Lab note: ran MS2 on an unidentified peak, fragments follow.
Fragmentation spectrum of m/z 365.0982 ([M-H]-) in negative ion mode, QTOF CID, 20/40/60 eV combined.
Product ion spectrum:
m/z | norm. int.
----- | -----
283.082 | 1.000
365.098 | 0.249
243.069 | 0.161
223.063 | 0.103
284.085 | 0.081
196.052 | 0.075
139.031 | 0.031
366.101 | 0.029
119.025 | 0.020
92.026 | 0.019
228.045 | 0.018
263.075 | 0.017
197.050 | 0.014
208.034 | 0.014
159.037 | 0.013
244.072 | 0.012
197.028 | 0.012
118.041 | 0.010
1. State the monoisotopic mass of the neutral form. 366.1052
2. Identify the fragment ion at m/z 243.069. C12H8FN4O-
3. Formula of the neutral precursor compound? C15H13F3N6O2
4. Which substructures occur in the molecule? tertiary amine, pyridine, pyrrolidine, trifluoromethyl
5. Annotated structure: FC(F)(F)C1(c2nc(-c3ccccn3)no2)CCN(Cc2cnon2)C1
